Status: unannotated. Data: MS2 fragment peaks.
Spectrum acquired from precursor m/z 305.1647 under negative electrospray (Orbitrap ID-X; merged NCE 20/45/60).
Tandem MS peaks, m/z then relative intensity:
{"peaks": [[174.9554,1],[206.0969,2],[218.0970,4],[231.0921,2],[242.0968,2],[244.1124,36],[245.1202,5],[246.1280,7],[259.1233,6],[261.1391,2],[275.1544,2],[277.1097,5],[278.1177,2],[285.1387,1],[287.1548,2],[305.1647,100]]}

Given [M-H]-, one obtains M = 305.1647 + 1.0073 = 306.1720 Da.
9 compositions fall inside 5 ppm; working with C20H22N2O (-4.0 ppm; RDBE 11).
The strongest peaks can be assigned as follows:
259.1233 C18H15N2-, loss of C2H6O
246.1280 C18H16N-, loss of C2H5NO
245.1202 C18H15N-, loss of C2H6NO
244.1124 C18H14N-, loss of C2H7NO
218.0970 C16H12N-, loss of C4H9NO
Substructure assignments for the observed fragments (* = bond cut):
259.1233 *NC1CCCc2c1[nH]c1ccc(-c3ccccc3)cc21
246.1280 *C1CCCc2c1[nH]c1ccc(-c3ccccc3)cc21
245.1202 *C1CCCc2c1[nH]c1ccc(-c3ccccc3)cc21
244.1124 *C1CCCc2c1[nH]c1ccc(-c3ccccc3)cc21
Taken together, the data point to CASIN (C20H22N2O; OCCNC1CCCc2c1[nH]c1ccc(-c3ccccc3)cc21).
